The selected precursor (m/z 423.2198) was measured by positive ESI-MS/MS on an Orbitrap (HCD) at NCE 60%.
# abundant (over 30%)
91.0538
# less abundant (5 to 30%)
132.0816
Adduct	[M+H]+
Neutral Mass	422.2118
Candidate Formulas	C19H30F4N4S (-0.5 ppm), C24H27FN4O2 (+1.7 ppm), C18H34F4O4S (+2.7 ppm), C12H31FN6O9 (-2.7 ppm), C19H27F5N4O (+4.8 ppm); 53 CHNOPSFCl formulas within 5 ppm
Formula	C24H27FN4O2
Fragments	132.0816 C6H11FNO+, 91.0538 C7H7+
Smiles	O=C(CN1CCC(F)(CO)C1)NCc1cn(Cc2ccccc2)nc1-c1ccccc1
